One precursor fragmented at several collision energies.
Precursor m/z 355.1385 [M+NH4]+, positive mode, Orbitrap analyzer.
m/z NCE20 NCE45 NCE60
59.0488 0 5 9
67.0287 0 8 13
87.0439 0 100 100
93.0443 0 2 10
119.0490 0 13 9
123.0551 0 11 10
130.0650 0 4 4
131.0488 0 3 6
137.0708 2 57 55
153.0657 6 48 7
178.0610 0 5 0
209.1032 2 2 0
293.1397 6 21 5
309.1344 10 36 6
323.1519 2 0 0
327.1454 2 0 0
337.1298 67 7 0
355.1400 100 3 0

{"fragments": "67.0287 C3H3N2+", "formula": "C16H14F3N3O2", "smiles": "CC(C(=O)N1Cc2ccccc2C1)n1nc(C(F)(F)F)ccc1=O"}
